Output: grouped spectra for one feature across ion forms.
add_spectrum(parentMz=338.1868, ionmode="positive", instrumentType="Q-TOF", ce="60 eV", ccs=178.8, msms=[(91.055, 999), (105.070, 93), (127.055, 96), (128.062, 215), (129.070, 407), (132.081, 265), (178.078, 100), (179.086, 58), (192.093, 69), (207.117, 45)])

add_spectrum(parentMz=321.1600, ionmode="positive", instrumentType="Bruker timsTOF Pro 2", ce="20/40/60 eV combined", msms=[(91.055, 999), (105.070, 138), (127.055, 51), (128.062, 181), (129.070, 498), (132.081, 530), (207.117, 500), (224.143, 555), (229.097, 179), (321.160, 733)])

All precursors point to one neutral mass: 337.1795 from 338.1868 as [M+H]+, 337.1793 from 321.1600 as [M+H-NH3]+.
Formula	C20H23N3O2
Fragments	from the [M+H-NH3]+ precursor, 224.143 C16H18N+, 207.117 C16H15+, 132.081 C9H10N+, 129.070 C10H9+, 91.055 C7H7+
Name	[3-(1-benzyl-1,2,3,4-tetrahydroisoquinolin-2-yl)-3-oxopropyl]urea
Smiles	NC(=O)NCCC(=O)N1CCc2ccccc2C1Cc1ccccc1
